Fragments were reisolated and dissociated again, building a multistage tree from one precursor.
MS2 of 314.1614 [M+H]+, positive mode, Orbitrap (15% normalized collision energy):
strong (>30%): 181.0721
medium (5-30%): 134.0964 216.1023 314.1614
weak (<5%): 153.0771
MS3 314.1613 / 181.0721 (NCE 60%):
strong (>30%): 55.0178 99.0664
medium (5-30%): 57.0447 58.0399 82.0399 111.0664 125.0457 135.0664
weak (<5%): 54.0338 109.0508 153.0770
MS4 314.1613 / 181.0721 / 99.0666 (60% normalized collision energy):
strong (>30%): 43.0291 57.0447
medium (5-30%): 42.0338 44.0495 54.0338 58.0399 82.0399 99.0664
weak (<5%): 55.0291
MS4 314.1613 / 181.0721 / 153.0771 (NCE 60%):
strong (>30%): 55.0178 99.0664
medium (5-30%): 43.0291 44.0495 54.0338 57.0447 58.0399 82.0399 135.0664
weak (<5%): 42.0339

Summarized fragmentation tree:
C16H20N5O2+, minus C9H11N gives C7H9N4O2+, minus C4H2O2 gives C3H7N4+
C16H20N5O2+, minus C9H11N gives C7H9N4O2+, minus CO gives C6H9N4O+
- Molecular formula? C16H19N5O2
- Proposed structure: CCc1ccccc1N1CC(C(=O)Nc2n[nH]c(C)n2)CC1=O
